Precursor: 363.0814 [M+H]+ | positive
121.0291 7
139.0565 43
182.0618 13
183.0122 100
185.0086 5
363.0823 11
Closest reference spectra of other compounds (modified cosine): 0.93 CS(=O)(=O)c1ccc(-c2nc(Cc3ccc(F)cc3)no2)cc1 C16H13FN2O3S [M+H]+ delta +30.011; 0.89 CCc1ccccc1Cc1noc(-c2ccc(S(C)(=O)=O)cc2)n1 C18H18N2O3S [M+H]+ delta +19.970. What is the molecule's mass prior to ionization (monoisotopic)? 362.0737. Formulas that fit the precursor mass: C17H15FN2O4S (+1.3 ppm), C12H19ClN6OS2 (-2.5 ppm), C15H14F4N2O2S (+8.0 ppm); 143 CHNOPSFCl formulas within 10 ppm. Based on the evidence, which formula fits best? C17H15FN2O4S. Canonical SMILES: COc1ccc(Cc2noc(-c3ccc(S(C)(=O)=O)cc3)n2)cc1F. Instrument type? Bruker timsTOF Pro 2. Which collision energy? 20 eV. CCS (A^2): 189.5.
